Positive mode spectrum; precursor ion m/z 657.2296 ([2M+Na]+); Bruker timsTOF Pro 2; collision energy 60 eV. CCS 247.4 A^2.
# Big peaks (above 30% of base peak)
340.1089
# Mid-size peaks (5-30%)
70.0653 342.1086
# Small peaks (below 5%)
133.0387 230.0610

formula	C16H19N3O2S
groups	amide, pyrrolidine, thiophene
smiles	O=C(CCc1cccs1)N1CCCC1c1noc(C2CC2)n1
name	1-[2-(5-cyclopropyl-1,2,4-oxadiazol-3-yl)pyrrolidin-1-yl]-3-(thiophen-2-yl)propan-1-one
